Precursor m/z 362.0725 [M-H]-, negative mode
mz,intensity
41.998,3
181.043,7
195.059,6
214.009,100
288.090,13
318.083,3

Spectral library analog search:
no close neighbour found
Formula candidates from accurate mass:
C16H20Cl2FNO3 (-1.8 ppm), C16H18N3O3PS (-2.4 ppm), C17H18ClN3O2S (-2.9 ppm), C12H20F3NO4S2 (+3.3 ppm), C10H17F4N5OS2 (-3.5 ppm); 57 CHNOPSFCl formulas within 5 ppm
Composition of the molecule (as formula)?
C17H18ClN3O2S
State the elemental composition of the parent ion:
C17H17ClN3O2S-
Determine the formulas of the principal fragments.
318.083 C16H17ClN3S-, 41.998 CNO-
Diagnostic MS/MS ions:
41.998 = cyanate
Q: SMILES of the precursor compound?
Cc1c(Cl)cccc1NC(=O)CSc1nc(=O)[nH]c2c1CCCC2
Instrument:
Orbitrap ID-X
CE:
NCE 30
